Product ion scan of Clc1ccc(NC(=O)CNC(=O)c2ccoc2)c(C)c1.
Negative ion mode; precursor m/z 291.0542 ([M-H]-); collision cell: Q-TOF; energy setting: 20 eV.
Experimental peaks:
291.0546 100 C14H12ClN2O3-
150.0195 76 C7H4NO3-
140.0275 56 C7H7ClN-
223.0287 21 C10H8ClN2O2-
122.0250 5 C6H4NO2-
94.0293 4 C5H4NO-
273.0439 2 C14H10ClN2O2-
124.0397 2 C6H6NO2-
